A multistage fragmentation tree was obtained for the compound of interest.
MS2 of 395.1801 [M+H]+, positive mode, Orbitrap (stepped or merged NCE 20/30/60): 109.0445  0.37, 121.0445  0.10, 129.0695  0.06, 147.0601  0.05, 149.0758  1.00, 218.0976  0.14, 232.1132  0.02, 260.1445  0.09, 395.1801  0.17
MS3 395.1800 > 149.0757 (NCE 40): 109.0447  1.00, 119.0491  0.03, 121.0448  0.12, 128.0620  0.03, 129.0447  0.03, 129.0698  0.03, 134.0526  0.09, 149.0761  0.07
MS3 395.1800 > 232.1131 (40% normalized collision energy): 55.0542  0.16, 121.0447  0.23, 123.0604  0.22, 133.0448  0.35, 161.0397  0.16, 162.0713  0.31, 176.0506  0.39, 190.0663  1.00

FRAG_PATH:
C20H28FN2O3S+ -(C10H18N2O3S)-> C10H10F+
C20H28FN2O3S+ -(C6H13NO2S)-> C14H15FNO+
formula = C20H27FN2O3S
smiles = C1(C(=O)N2CCC(N3CCS(=O)(=O)CC3)CC2)(c2cccc(F)c2)CCC1
